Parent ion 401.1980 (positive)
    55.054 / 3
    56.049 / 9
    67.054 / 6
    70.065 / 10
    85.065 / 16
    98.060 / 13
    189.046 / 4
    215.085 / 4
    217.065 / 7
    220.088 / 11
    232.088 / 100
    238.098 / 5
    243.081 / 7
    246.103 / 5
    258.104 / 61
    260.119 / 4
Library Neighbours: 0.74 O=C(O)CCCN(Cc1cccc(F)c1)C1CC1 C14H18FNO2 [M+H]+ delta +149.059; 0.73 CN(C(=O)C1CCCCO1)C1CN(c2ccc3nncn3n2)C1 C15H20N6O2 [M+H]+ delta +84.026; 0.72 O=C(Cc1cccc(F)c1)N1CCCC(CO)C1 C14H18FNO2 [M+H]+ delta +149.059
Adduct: [M+H]+
Candidate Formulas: C17H24N10S (+0.3 ppm), C21H25FN4O3 (-0.9 ppm), C12H28N6O9 (-2.6 ppm), C14H31ClFN6O2P (-2.9 ppm), C13H32N6O4S2 (-4.8 ppm); 48 CHNOPSFCl formulas within 5 ppm
Formula: C21H25FN4O3
Precursor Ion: C21H26FN4O3+
Fragments: 258.104 C14H13FN3O+; 232.088 C12H11FN3O+; 220.088 C11H11FN3O+; 98.060 C5H8NO+; 85.065 C5H9O+
Smiles: c1(-c2ncnc(N3CC(N(C)C(=O)C4CCCCO4)C3)c2F)ccc(OC)cc1
Instrument: Orbitrap ID-X
Collision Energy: NCE 60
